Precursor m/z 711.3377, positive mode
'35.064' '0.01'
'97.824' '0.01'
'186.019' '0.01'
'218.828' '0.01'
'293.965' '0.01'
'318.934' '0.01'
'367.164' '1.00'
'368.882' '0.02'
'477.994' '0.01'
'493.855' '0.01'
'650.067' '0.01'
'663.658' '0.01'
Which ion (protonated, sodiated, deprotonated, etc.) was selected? [2M+Na]+. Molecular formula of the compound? C19H24N2O4. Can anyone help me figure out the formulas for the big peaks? 367.164 C19H24N2NaO4+. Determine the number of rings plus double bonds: 9. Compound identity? 2-[(1-cyclopropanecarbonylpiperidin-4-yl)formamido]-3-phenylpropanoic acid. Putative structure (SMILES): O=C(NC(Cc1ccccc1)C(=O)O)C1CCN(C(=O)C2CC2)CC1. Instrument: Bruker timsTOF Pro 2. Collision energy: stepped 20/40/60 eV. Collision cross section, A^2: 259.7.
